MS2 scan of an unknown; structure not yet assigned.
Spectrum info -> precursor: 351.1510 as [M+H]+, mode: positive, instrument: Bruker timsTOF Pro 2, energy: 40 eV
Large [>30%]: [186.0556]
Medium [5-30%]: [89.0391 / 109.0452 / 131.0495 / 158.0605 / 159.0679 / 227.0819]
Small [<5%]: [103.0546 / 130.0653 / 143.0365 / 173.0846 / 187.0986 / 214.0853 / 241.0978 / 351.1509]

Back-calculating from [M+H]+, 351.1510 - 1.0073 yields a neutral mass of 350.1437 Da.
Mass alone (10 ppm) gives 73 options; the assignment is C21H19FN2O2, error +1.9 ppm, RDBE 13.
With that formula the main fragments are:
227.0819 C13H11N2O2+, loss of C8H9F
186.0556 C11H8NO2+, loss of C10H12FN
159.0679 C10H9NO+, loss of C11H11FNO
158.0605 C10H8NO+, loss of C11H12FNO
109.0452 C7H6F+, loss of C14H14N2O2; fluorobenzyl
89.0391 C7H5+, loss of C14H15FN2O2
Annotation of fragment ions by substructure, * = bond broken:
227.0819 *N(C(=O)c1cn(*)c(=O)c2ccccc12)C1CC1
186.0556 *C(=O)c1cn(C)c(=O)c2ccccc12
159.0679 *c1cn(C)c(=O)c2ccccc12
158.0605 *c1cn(C)c(=O)c2ccccc12
Record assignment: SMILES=Cn1cc(C(=O)N(Cc2cccc(F)c2)C2CC2)c2ccccc2c1=O; formula=C21H19FN2O2
